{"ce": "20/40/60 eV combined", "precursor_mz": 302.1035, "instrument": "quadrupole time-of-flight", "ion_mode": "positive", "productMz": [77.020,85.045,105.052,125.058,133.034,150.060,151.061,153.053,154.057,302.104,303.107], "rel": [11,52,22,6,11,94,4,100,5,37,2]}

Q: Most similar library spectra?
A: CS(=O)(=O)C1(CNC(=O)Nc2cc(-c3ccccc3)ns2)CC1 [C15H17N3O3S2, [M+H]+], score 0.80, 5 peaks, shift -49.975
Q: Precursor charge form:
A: [M+H]+
Q: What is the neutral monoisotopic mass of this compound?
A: 301.0959
Q: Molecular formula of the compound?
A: C11H18F3NO3S
Q: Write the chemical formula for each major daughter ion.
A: 153.053 C6H8F3O+; 150.060 C5H12NO2S+; 133.034 C5H9O2S+; 125.058 C5H8F3+; 105.052 C5H7F2+; 85.045 C5H6F+; 77.020 C3H3F2+
Q: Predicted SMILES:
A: CC1(NC(=O)CC(C)(C)C(F)(F)F)CCS(=O)(=O)C1
